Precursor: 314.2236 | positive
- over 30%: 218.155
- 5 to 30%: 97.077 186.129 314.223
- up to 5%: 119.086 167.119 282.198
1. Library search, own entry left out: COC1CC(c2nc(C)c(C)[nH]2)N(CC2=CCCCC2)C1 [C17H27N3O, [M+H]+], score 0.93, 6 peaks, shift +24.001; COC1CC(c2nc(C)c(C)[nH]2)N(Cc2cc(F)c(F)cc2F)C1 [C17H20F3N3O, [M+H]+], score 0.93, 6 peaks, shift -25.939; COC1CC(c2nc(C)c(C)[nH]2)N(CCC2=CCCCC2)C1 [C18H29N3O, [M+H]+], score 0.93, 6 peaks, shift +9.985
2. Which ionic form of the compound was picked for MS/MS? [M+H]+
3. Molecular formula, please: C19H27N3O
4. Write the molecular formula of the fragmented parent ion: C19H28N3O+
5. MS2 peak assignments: 218.155 C14H20NO+, 186.129 C13H16N+, 97.077 C5H9N2+
6. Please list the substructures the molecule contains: methoxy, tertiary amine, benzene ring, pyrrolidine, imidazole
7. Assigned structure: COC1CC(c2nc(C)c(C)[nH]2)N(CCc2cccc(C)c2)C1
8. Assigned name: 2-[(2S,4R)-4-methoxy-1-[2-(3-methylphenyl)ethyl]pyrrolidin-2-yl]-4,5-dimethyl-1H-imidazole
9. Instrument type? Bruker timsTOF Pro 2
10. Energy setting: 20 eV
11. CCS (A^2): 175.0
